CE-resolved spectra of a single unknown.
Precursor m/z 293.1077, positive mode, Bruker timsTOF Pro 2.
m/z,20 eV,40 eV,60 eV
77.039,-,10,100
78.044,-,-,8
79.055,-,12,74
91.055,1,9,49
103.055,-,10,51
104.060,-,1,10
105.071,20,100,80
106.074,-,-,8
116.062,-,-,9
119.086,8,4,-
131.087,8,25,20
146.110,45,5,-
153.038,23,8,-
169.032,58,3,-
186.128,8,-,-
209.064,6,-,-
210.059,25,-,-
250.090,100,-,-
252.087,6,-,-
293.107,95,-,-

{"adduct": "[M+H]+", "fragments": "169.032 C8H9O2S+; 153.038 C8H9OS+; 105.071 C8H9+; 103.055 C8H7+; 91.055 C7H7+; 77.039 C6H5+", "formula": "C13H16N4O2S", "smiles": "Cc1ccc(S(=O)(=O)Cc2nnnn2C2CC2)cc1C"}
